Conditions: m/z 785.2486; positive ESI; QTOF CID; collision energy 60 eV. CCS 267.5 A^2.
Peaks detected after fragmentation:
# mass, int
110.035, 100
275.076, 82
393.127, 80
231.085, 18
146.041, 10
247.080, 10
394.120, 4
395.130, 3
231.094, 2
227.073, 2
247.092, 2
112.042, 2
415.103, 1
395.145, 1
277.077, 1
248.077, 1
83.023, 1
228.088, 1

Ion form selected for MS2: [2M+H]+. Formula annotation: C17H15F3N6O2. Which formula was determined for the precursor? C34H31F6N12O4+. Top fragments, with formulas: 231.085 C9H10F3N4+; 146.041 C6H6F2NO+; 110.035 C4H4N3O+. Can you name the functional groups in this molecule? amide; benzene ring; pyrrolidine; trifluoromethyl. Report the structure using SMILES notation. Cn1cnc(C(=O)N2CCC(c3nc(-c4ccccc4)no3)(C(F)(F)F)C2)n1. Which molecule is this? 5-[1-(1-methyl-1H-1,2,4-triazole-3-carbonyl)-3-(trifluoromethyl)pyrrolidin-3-yl]-3-phenyl-1,2,4-oxadiazole.
